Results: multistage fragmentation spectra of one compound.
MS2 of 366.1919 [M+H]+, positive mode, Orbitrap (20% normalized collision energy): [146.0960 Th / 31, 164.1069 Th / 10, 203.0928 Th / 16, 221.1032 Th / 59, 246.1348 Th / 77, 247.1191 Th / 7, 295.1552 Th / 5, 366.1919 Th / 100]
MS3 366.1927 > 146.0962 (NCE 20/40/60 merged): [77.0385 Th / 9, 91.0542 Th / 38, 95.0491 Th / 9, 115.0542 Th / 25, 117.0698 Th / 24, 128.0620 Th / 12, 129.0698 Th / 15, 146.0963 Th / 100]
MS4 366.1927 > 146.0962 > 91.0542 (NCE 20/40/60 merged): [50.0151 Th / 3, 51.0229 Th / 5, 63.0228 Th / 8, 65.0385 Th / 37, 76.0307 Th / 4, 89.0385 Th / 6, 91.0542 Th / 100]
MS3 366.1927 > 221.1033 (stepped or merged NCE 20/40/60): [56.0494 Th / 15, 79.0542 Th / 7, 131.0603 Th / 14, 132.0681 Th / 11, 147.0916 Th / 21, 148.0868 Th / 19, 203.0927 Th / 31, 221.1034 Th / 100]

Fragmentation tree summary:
C20H24N5O2+ -(C10H12N4O2)-> C10H12N+ -(C3H5N)-> C7H7+
{"formula": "C20H23N5O2", "smiles": "Cc1nn(C)c(C)c1-c1cc(C(=O)N2CCOC(c3ccccc3)C2)[nH]n1"}
